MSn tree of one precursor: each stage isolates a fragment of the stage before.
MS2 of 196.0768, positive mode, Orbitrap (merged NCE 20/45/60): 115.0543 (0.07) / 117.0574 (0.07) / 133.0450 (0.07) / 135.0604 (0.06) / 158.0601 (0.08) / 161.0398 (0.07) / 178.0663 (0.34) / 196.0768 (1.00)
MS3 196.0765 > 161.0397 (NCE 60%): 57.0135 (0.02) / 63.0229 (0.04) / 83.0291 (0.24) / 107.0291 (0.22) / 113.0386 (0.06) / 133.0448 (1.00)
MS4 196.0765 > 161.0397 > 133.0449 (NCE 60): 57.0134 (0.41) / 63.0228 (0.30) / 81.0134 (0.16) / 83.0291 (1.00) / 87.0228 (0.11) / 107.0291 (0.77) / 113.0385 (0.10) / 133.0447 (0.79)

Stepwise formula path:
C10H11FNO2+ -(H5NO)-> C10H6FO+ -(CO)-> C9H6F+
{"adduct": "[M+H]+", "formula": "C10H10FNO2", "smiles": "O=C(O)c1ccc(F)c2c1CNCC2"}
